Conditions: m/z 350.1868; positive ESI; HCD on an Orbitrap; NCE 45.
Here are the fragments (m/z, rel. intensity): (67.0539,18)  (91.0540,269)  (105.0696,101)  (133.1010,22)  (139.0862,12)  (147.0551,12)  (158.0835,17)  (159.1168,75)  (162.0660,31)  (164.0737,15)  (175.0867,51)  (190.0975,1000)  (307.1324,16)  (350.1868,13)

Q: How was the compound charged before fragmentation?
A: [M+H]+
Q: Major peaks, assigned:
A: 190.0975 C10H12N3O+, 162.0660 C8H8N3O+, 91.0540 C7H7+
Q: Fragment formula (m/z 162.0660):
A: C8H8N3O+
Q: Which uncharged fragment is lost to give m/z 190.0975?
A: C11H12O
Q: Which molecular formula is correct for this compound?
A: C21H23N3O2
Q: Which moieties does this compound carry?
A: benzene ring; pyridine
Q: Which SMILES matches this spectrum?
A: Cc1cc(=O)c(-c2noc(C(c3ccccc3)C(C)C)n2)c2n1CCC2
